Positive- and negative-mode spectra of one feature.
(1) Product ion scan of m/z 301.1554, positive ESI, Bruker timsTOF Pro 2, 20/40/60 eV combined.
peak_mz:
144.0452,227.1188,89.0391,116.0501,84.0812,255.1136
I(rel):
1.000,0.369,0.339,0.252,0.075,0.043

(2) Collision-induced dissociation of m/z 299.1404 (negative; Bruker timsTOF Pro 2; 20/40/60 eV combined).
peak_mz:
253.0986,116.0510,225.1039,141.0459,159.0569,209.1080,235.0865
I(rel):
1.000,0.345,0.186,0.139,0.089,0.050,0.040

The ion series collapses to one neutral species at 300.1481 from 301.1554 as [M+H]+, 300.1477 from 299.1404 as [M-H]-.
1. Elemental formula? C17H20N2O3
2. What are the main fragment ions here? from the [M+H]+ precursor, 255.1136 C15H15N2O2+, 227.1188 C14H15N2O+, 144.0452 C9H6NO+, 116.0501 C8H6N+, 84.0812 C5H10N+
3. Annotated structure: CCOC(=O)C1(NC(=O)c2cc3ccccc3[nH]2)CCCC1
